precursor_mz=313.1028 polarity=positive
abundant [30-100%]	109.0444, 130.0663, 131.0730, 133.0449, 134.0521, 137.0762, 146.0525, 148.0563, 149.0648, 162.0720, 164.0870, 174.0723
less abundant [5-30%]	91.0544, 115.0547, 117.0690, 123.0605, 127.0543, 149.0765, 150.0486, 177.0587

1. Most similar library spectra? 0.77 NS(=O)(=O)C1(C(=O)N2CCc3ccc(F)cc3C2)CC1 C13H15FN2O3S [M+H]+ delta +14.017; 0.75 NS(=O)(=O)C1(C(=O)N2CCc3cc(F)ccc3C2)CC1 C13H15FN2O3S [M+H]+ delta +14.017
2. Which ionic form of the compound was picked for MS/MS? [M+H]+
3. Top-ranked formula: C14H17FN2O3S
4. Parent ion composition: C14H18FN2O3S+
5. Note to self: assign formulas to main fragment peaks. 162.0720 C10H9FN+; 137.0762 C9H10F+; 134.0521 C9H7F+; 131.0730 C9H9N+; 109.0444 C7H6F+
6. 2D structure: Cc1cc(F)cc2c1CN(C(=O)C1(S(N)(=O)=O)CC1)CC2
7. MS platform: Bruker timsTOF Pro 2
8. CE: 60 eV
9. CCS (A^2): 168.8
